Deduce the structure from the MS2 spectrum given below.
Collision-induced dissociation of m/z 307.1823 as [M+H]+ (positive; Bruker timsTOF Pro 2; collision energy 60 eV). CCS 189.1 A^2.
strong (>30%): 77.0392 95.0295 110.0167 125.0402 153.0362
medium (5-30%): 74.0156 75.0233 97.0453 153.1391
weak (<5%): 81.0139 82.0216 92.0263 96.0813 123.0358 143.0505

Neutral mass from [M+H]+: 307.1823 - 1.0073 = 306.1750 Da.
10 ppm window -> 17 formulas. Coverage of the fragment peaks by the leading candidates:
C10H23FN8S -0.1 ppm, 72%
C17H23FN2O2 +2.2 ppm, 100%
C20H22N2O +5.9 ppm, 52%
C10H20F2N8O +7.2 ppm, 72%
C17H23FN2O2 explains the most fragment signal, so it is taken as the formula (+2.2 ppm, 7 rings plus double bonds).
Annotated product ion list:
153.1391 C9H17N2+, loss of C8H7FO2
153.0362 C8H6FO2+, loss of C9H18N2
125.0402 C7H6FO+, loss of C10H18N2O
110.0167 C6H3FO+, loss of C11H21N2O
97.0453 C6H6F+, loss of C11H18N2O2
95.0295 C6H4F+, loss of C11H20N2O2
75.0233 C6H3+, loss of C11H21FN2O2
Candidate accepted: COc1cc(C(=O)N2CCC3(CCNCC3)CC2)ccc1F, C17H23FN2O2.
